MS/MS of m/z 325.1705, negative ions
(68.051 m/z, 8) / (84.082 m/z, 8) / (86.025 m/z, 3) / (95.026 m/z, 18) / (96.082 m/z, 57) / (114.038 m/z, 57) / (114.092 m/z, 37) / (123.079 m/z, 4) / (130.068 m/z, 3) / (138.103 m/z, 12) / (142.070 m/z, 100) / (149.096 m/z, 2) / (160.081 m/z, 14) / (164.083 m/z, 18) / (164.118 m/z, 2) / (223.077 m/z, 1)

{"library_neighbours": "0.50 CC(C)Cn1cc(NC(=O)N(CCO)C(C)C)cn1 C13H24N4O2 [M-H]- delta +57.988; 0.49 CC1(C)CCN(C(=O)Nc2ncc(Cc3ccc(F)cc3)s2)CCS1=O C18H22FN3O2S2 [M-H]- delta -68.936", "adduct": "[M-H]-", "formula": "C15H26N4O2S", "smiles": "CC(C)c1nn(C)cc1NC(=O)N(CCO)C1CCSCC1", "instrument": "Bruker timsTOF Pro 2", "collision_energy": "40 eV", "ccs": "185.0"}
